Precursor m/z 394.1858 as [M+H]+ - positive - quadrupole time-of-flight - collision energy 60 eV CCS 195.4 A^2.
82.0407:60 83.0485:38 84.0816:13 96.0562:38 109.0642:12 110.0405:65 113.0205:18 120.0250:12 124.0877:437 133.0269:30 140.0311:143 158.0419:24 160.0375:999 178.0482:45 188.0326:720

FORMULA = C19H22F3N5O
SMILES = n1c(C(F)(F)F)ccc(C(=O)N2CCCCC2c2nnc3n2CCCC3)c1C
